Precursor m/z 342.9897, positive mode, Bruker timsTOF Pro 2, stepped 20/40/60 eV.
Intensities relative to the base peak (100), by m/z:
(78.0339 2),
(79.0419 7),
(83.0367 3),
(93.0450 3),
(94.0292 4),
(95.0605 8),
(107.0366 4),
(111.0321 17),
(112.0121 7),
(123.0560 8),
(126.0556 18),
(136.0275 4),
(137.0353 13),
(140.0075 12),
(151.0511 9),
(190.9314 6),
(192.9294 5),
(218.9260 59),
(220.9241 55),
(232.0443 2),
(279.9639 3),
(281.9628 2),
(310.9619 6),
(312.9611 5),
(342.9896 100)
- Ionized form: [M+H]+
- Enter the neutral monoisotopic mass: 341.9815
- Which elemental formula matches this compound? C13H9BrF2N2O2
- IHD? 9
- Inferred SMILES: COc1ccncc1NC(=O)c1c(F)cc(Br)cc1F
